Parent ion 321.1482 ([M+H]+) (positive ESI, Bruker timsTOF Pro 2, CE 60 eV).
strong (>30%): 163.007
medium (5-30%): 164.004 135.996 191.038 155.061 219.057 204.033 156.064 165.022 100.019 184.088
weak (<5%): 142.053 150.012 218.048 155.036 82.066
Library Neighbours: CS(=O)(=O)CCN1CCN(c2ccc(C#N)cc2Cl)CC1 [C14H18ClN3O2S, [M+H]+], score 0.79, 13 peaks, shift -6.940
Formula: C16H21ClN4O
Precursor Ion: C16H22ClN4O+
Smiles: CN(C)C(=O)CCN1CCN(c2ccc(C#N)cc2Cl)CC1
